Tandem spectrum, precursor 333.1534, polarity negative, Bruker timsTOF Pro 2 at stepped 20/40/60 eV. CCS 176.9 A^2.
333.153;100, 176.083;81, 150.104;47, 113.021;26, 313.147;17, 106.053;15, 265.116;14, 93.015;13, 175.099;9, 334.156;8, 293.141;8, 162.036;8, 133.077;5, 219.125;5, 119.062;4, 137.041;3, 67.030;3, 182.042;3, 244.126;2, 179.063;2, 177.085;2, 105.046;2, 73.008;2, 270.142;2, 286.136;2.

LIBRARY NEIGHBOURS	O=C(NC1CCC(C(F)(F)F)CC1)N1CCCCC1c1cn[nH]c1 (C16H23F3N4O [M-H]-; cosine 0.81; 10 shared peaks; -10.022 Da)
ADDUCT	[M-H]-
FORMULA	C17H20F2N4O
FRAGMENTS	313.147 C17H18FN4O-, 265.116 C14H15F2N2O-, 176.083 C9H10N3O-, 175.099 C9H11N4-, 150.104 C8H12N3-, 113.021 C6H3F2-, 106.053 C6H6N2-, 93.015 C6H2F-
SMILES	CC(NC(=O)N1CCCCC1c1cn[nH]c1)c1cccc(F)c1F
